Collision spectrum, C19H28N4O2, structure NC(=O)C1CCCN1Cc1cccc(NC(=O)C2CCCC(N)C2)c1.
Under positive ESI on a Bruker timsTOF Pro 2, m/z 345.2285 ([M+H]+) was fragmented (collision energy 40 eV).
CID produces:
n              Product m/z    Int.           Annotation
1              79.056         5              C6H7+
2              81.071         5              C6H9+
3              96.082         15             C6H10N+
4              106.066        9              C7H8N+
5              108.082        12             C7H10N+
6              132.045        9              C8H6NO+
7              134.061        9              C8H8NO+
8              146.061        6              C9H8NO+
9              158.061        9              C10H8NO+
10             171.118        5
11             172.077        6              C11H10NO+
12             186.128        14             C13H16N+
13             214.123        100            C14H16NO+
14             231.150        6              C14H19N2O+
15             283.181        17             C18H23N2O+
16             300.208        32             C18H26N3O+
CCS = 188.0
